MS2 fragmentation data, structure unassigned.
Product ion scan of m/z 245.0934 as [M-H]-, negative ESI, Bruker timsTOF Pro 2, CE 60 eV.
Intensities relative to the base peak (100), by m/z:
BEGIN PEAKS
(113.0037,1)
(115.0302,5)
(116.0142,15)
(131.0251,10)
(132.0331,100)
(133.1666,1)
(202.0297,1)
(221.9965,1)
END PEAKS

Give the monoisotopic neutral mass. 246.1004
Fragment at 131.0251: C7H3N2O-
Going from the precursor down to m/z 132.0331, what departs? C6H9O2
Anyone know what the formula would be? C13H14N2O3
Give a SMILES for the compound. N#Cc1ccc(O)c(NC(=O)C2CCCOC2)c1
Name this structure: N-(5-cyano-2-hydroxyphenyl)oxane-3-carboxamide
